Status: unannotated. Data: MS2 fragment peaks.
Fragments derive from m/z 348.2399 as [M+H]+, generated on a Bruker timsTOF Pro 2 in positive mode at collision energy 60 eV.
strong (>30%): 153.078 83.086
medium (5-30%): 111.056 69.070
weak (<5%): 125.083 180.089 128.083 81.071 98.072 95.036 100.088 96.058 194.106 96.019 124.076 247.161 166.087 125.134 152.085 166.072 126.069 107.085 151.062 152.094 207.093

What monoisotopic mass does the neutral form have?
347.2321
Looking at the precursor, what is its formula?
C18H30N5O2+
What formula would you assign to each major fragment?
153.078 C6H9N4O+; 83.086 C6H11+; 69.070 C5H9+
The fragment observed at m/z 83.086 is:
C6H11+
What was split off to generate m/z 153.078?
C12H21NO
Formula:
C18H29N5O2
Compute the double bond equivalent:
7
Substructures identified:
amide, lactam
What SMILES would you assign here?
C1CCCC1CC(CC)C(=O)N(C)Cc1nnc2n1CCN(C)C2=O
